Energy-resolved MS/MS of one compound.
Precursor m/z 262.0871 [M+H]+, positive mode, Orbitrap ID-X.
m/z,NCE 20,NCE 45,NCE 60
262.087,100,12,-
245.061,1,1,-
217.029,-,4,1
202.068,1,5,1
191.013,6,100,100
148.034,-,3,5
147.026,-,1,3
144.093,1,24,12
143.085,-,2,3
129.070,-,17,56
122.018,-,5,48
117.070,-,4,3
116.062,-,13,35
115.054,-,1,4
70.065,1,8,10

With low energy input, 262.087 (C12H15F3NS+) is the prominent product ion; with high energy input, 191.013 (C8H6F3S+) is.
Product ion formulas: 191.013 C8H6F3S+; 144.093 C11H12+; 129.070 C10H9+; 122.018 C7H6S+; 116.062 C9H8+
From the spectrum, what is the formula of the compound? C12H14F3NS
Give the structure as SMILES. FC(F)(F)Sc1ccc(C2CCCNC2)cc1
